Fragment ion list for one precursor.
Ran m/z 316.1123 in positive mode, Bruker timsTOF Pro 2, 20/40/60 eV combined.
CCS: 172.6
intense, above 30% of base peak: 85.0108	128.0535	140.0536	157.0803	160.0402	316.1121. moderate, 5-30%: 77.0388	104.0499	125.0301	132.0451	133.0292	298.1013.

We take [M+H]+, so the intact neutral weighs 316.1123 - 1.0073 = 315.1050 Da.
Mass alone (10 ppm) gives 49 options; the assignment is C16H17N3O2S, error +2.8 ppm, RDBE 10.
MS2 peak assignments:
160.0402 C9H6NO2+, loss of C7H12N2S
157.0803 C7H13N2S+, loss of C9H5NO2
140.0536 C7H10NS+, loss of C9H8N2O2
132.0451 C8H6NO+, loss of C8H12N2OS
128.0535 C6H10NS+, loss of C10H8N2O2
104.0499 C7H6N+, loss of C9H12N2O2S
77.0388 C6H5+, loss of C10H13N3O2S; phenyl
Cleavage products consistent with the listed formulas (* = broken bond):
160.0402 *C(=O)Cc1noc2ccccc12
157.0803 *NCCc1csc(CC)n1
140.0536 *CCc1csc(CC)n1
132.0451 *Cc1noc2ccccc12
We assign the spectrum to 2-(1,2-benzoxazol-3-yl)-N-[2-(2-ethyl-1,3-thiazol-4-yl)ethyl]acetamide, formula C16H17N3O2S, SMILES CCc1nc(CCNC(=O)Cc2noc3ccccc23)cs1.
